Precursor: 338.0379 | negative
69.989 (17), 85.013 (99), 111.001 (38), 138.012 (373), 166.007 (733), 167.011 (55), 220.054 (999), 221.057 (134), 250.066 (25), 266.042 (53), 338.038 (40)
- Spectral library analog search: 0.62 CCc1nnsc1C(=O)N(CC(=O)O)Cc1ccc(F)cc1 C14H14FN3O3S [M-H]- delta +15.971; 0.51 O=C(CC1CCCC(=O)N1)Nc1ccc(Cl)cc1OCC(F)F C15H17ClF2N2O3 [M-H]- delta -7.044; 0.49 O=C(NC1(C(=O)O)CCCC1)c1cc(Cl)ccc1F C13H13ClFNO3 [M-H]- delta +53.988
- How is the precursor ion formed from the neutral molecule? [M-H]-
- Formulas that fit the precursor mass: C13H6FN9S (+0.3 ppm), C14H14ClN3O3S (+2.2 ppm), C18H11FNO3P (-2.6 ppm); 111 CHNOPSFCl formulas within 10 ppm
- what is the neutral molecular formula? C14H14ClN3O3S
- Propose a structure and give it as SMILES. CCc1nnsc1C(=O)N(CC(=O)O)Cc1ccc(Cl)cc1
- Instrument: Bruker timsTOF Pro 2
- CE: 20/40/60 eV combined
- CCS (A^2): 176.8
